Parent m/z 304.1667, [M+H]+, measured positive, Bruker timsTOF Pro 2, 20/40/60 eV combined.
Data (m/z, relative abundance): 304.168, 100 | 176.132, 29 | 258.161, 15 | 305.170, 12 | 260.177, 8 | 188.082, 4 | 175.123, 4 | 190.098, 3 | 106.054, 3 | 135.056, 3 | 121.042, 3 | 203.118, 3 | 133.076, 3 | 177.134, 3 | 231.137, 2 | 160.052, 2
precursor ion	C16H22N3O3+
fragments	260.177 C15H22N3O+; 258.161 C15H20N3O+; 176.132 C11H16N2+
formula	C16H21N3O3
rdbe	8
smiles	O=C(NC1(C(=O)O)CC1)c1ccc(N2CCCCCC2)nc1
